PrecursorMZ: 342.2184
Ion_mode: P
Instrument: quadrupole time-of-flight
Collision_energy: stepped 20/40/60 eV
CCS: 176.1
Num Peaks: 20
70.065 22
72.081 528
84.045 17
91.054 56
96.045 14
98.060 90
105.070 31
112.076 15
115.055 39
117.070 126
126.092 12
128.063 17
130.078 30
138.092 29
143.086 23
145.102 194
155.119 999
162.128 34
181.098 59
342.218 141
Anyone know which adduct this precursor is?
[M+H]+
What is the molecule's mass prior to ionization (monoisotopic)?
341.2103
What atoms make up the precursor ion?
C20H28N3O2+
Peak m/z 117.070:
C9H9+
If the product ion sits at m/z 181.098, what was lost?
C11H15N
Key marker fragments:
91.054 = benzyl/tropylium
Empirical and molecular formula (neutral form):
C20H27N3O2
Which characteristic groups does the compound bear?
lactam; urea; benzene ring
Annotation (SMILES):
O=C(NCCC1Cc2ccccc2C1)NCC1CC(=O)N(C2CC2)C1
